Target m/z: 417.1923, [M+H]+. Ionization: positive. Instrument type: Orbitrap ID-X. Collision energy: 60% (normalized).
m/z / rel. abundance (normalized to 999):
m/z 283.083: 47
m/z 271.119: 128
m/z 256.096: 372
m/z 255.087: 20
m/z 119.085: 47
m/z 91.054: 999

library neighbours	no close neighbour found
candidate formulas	C24H24N4O3 (+0.4 ppm), C22H26F2N4S (+1.0 ppm), C15H33ClN4O5S (-2.4 ppm), C9H22F6N10O2 (+4.5 ppm); 66 CHNOPSFCl formulas within 5 ppm
formula	C24H24N4O3
fragments	271.119 C14H15N4O2+; 119.085 C9H11+; 91.054 C7H7+
rdbe	15
smiles	c1(OC)ccc2nc(-c3ccc(OC)c(NC(=O)C(CC)c4ccccc4)c3)cn2n1
